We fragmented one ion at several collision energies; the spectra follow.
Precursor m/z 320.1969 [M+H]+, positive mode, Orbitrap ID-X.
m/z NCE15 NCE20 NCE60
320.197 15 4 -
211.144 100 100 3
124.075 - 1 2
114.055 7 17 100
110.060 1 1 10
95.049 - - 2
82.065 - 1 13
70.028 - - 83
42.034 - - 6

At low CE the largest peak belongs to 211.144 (C11H19N2O2+); by high CE, 114.055 (C5H8NO2+) is largest.
- Major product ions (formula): 211.144 C11H19N2O2+, 114.055 C5H8NO2+, 82.065 C5H8N+, 70.028 C3H4NO+
- What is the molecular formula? C17H25N3O3
- Output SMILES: C1CC(COc2ccncc2C)CCN1C(=O)N1CCOCC1
- What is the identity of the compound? 4-(4-{[(3-methylpyridin-4-yl)oxy]methyl}piperidine-1-carbonyl)morpholine
